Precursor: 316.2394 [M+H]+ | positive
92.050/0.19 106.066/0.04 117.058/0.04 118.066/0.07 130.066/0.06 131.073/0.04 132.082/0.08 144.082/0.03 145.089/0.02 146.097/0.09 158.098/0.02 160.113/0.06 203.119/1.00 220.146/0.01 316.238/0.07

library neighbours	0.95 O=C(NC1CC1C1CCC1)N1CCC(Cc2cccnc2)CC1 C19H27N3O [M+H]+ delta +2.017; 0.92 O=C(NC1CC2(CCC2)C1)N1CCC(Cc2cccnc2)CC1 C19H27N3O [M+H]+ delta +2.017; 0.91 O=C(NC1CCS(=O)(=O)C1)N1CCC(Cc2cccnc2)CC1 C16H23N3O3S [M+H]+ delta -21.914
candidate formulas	C17H34NO2P (-1.9 ppm), C19H29N3O (+3.4 ppm), C9H27F2N9O (+4.6 ppm); 8 CHNOPSFCl formulas within 10 ppm
formula	C19H29N3O
precursor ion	C19H30N3O+
fragments	203.119 C12H15N2O+, 146.097 C10H12N+, 132.082 C9H10N+, 118.066 C8H8N+, 92.050 C6H6N+
rdbe	7
smiles	O=C(NC1CC1CC(C)C)N1CCC(Cc2cccnc2)CC1
instrument	Bruker timsTOF Pro 2
collision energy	stepped 20/40/60 eV
ccs	182.6
